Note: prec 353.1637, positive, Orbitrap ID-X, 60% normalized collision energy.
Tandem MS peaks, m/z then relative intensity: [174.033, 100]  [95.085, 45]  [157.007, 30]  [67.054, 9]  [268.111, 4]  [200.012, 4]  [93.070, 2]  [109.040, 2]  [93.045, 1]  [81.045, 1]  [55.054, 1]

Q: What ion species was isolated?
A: [M+H]+
Q: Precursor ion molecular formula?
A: C16H25N4O3S+
Q: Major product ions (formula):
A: 268.111 C12H18N3O2S+; 174.033 C5H8N3O2S+; 157.007 C5H5N2O2S+; 95.085 C7H11+; 67.054 C5H7+
Q: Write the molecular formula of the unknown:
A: C16H24N4O3S
Q: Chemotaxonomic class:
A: Lipids and lipid-like molecules > Prenol lipids > Monoterpenoids
Q: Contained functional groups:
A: aniline nitrogen; sulfonamide; urea; pyridine
Q: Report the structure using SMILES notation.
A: CC(C)NC(=O)NS(=O)(=O)c1cnccc1NC1CC2CCC1C2
